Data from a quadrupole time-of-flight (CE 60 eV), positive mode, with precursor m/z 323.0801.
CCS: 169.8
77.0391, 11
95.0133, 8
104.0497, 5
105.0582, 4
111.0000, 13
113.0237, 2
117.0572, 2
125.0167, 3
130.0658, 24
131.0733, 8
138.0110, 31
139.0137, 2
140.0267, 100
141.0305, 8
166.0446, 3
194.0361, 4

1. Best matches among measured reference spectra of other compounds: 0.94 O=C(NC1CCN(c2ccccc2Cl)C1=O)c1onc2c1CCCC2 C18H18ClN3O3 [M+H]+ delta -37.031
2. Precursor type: [M+H]+
3. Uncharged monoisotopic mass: 322.0720
4. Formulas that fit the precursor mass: C8H15ClN8O2S (+0.3 ppm), C15H21Cl2FS (+1.0 ppm), C15H15ClN2O4 (+2.4 ppm), C14H15F4O2P (-5.5 ppm); 86 CHNOPSFCl formulas within 10 ppm
5. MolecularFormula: C15H15ClN2O4
6. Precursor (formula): C15H16ClN2O4+
7. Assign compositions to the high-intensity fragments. 140.0267 C7H7ClN+, 138.0110 C7H5ClN+, 131.0733 C9H9N+, 130.0658 C9H8N+, 111.0000 C6H4Cl+, 104.0497 C7H6N+, 95.0133 C5H3O2+, 77.0391 C6H5+
8. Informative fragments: 125.0167 = chlorobenzyl; 77.0391 = phenyl
9. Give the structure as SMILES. O=C1C(NC(=O)C2(C(=O)O)CC2)CCN1c1ccccc1Cl
10. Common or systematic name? 1-{[1-(2-chlorophenyl)-2-oxopyrrolidin-3-yl]carbamoyl}cyclopropane-1-carboxylic acid
